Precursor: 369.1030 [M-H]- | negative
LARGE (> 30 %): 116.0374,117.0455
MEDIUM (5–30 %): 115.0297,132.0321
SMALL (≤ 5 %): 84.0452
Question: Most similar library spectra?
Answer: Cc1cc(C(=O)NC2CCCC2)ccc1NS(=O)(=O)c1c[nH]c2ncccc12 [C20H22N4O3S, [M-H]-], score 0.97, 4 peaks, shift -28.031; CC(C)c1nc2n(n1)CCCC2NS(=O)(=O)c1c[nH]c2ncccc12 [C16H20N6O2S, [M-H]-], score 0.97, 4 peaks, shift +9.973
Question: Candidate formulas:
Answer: C18H18N4O3S (+0.9 ppm), C11H18N10OS2 (-1.0 ppm), C13H16F2N8OS (-8.9 ppm), C21H14N4O3 (+10.0 ppm); 124 CHNOPSFCl formulas within 10 ppm
Question: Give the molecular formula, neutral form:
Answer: C18H18N4O3S
Question: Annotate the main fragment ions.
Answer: 117.0455 C7H5N2-; 115.0297 C7H3N2-; 84.0452 C4H6NO-
Question: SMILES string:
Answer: O=C1CCCN1Cc1ccc(NS(=O)(=O)c2c[nH]c3ncccc23)cc1
Question: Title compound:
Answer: N-{4-[(2-oxopyrrolidin-1-yl)methyl]phenyl}-1H-pyrrolo[2,3-b]pyridine-3-sulfonamide
Question: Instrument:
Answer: Bruker timsTOF Pro 2
Question: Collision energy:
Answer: 60 eV
Question: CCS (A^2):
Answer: 176.0
